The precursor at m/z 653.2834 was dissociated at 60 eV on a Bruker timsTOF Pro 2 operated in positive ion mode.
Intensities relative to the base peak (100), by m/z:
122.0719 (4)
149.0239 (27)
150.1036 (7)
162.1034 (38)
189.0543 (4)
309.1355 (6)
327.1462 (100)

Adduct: [2M+H]+
Neutral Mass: 326.1379
Formula: C17H18N4O3
Smiles: O=C(O)c1cccc(C(=O)NCc2nnc(C3CC3)n2C2CC2)c1
Name: 3-{[(4,5-dicyclopropyl-4H-1,2,4-triazol-3-yl)methyl]carbamoyl}benzoic acid
